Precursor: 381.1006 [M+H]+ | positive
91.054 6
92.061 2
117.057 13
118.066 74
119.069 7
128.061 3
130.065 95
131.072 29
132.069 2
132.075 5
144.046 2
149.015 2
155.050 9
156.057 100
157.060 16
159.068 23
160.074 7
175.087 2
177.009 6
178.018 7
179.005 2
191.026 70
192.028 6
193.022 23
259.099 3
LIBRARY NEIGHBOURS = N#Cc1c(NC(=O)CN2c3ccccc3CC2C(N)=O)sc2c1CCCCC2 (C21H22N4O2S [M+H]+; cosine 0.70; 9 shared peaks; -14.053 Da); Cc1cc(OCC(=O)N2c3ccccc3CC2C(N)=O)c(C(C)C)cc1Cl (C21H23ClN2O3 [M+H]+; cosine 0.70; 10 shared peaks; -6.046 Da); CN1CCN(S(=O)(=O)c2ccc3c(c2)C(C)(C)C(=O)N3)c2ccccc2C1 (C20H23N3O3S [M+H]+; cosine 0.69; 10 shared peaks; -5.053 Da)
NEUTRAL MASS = 380.0928
FORMULA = C21H17ClN2O3
RDBE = 14
SMILES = NC(=O)C1Cc2ccccc2N1C(=O)COc1ccc(Cl)c2ccccc12
INSTRUMENT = Bruker timsTOF Pro 2
COLLISION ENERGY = 40 eV
CCS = 193.2
